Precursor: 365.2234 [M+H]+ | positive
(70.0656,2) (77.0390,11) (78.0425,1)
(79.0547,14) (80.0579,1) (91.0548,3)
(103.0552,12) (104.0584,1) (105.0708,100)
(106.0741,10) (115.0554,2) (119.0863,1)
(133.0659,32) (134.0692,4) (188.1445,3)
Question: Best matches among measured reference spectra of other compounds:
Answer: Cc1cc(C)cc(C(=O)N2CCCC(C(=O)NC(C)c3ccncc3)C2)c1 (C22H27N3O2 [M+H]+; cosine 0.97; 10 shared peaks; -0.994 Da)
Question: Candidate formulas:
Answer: C17H34Cl2N4 (+0.2 ppm), C20H29FN2O3 (-0.3 ppm), C23H28N2O2 (+2.9 ppm), C20H32N2O2S (-6.4 ppm), C16H33FN4S2 (+8.4 ppm); 33 CHNOPSFCl formulas within 10 ppm
Question: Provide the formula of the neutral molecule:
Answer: C23H28N2O2
Question: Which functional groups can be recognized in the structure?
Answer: amide; tertiary amine; benzene ring; pyrrolidine
Question: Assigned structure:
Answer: Cc1ccccc1CC1CCCN1CC(=O)NC1CCOc2ccccc21
Question: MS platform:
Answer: Bruker timsTOF Pro 2
Question: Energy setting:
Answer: 60 eV
Question: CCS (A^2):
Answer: 190.2
